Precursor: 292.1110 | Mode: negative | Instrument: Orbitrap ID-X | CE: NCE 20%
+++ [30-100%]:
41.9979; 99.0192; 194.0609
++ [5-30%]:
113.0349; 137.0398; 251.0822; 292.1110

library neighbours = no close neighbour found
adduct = [M-H]-
formula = C14H16FN3O3
fragments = 113.0349 C4H5N2O2-; 41.9979 CNO-
diagnostic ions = 41.9979 = cyanate
rdbe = 8
smiles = Cc1nocc1NC(=O)NCC(C)(O)c1ccc(F)cc1
